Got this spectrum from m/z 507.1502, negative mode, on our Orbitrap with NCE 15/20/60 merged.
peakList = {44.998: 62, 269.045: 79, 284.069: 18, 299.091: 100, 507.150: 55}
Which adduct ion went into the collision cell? [M+HCOO]-
Neutral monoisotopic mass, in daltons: 462.1526
Any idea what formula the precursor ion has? C24H27O12-
Base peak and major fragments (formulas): 299.091 C17H15O5-; 284.069 C16H12O5-; 44.998 CHO2-
m/z 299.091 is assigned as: C17H15O5-
The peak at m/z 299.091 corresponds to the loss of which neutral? C7H12O7
State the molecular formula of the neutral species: C23H26O10
Calculate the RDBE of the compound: 11
Assigned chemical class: Isoflavonoids / Furanoisoflavonoids
NP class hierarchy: Shikimates and Phenylpropanoids; Isoflavonoids; Pterocarpan
What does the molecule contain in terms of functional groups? alcohol; methoxy; glycoside; benzene ring
Elucidated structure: COc1ccc2c(c1OC)OC1c3ccc(OC4OC(CO)C(O)C(O)C4O)cc3OCC21
Compound: Methylnissolin-3-O-glucoside
What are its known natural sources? Astragalus mongholicus
